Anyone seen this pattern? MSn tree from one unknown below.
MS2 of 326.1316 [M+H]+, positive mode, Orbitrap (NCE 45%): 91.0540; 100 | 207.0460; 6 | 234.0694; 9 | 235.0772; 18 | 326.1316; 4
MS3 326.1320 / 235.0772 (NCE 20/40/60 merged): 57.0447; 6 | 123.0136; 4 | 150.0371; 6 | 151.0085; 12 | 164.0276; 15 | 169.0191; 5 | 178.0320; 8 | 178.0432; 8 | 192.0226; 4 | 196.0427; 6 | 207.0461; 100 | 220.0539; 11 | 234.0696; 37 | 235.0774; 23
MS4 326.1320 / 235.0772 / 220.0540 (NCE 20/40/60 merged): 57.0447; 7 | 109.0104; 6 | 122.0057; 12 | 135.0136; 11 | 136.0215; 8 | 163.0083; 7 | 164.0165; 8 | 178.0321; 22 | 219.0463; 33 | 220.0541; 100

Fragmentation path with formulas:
C18H20N3OS+, minus C7H7 gives C11H13N3OS+, minus CH3 gives C10H10N3OS+
{"formula": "C18H19N3OS", "smiles": "c12nc(NCc3ccccc3)n(C)c(=O)c1c1c(s2)CCCC1"}
